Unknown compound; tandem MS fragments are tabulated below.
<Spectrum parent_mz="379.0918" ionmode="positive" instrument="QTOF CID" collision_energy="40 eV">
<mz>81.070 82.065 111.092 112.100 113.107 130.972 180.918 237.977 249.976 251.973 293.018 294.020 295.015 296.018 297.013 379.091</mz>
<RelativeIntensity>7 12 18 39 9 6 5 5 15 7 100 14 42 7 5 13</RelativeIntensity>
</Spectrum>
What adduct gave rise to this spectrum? [M+H]+. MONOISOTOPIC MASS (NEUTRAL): 378.0839. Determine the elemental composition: C15H23ClN2O3S2. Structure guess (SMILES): O=S(=O)(c1ccc(Cl)s1)N1CCCN(CCC2CCCO2)CC1.
